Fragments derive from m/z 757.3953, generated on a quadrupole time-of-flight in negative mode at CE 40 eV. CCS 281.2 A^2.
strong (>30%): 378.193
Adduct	[2M-H]-
Formula	C21H25N5O2
Precursor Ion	C42H49N10O4-
